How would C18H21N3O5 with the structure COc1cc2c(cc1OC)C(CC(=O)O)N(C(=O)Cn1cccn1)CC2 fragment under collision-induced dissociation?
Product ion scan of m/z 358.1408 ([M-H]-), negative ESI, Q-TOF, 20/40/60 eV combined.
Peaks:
[314.1519] 1000 (C17H20N3O3-)
[147.0451] 605 (C9H7O2-)
[250.1094] 426 (C13H16NO4-)
[358.1419] 347 (C18H20N3O5-)
[162.0690] 320 (C8H8N3O-)
[146.0373] 71 (C7H4N3O-)
[177.0916] 44 (C11H13O2-)
CCS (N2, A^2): 186.9
